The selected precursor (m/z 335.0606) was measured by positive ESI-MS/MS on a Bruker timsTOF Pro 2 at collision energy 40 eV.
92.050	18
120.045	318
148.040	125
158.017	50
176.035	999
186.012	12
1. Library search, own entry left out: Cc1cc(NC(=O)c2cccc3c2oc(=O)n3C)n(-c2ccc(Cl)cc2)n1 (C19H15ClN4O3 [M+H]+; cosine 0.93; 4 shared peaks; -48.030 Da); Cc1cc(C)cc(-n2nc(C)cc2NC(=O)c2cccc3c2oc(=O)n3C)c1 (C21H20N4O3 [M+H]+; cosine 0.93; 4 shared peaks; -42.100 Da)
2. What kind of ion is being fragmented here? [M+H]+
3. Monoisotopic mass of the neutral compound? 334.0520
4. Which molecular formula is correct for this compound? C16H12ClFN2O3
5. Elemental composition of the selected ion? C16H13ClFN2O3+
6. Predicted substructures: amide, benzene ring, aryl fluoride, aryl chloride
7. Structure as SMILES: CN(C(=O)c1cccc2c1oc(=O)n2C)c1ccc(F)c(Cl)c1
8. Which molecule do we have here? N-(3-chloro-4-fluorophenyl)-N,3-dimethyl-2-oxo-2,3-dihydro-1,3-benzoxazole-7-carboxamide
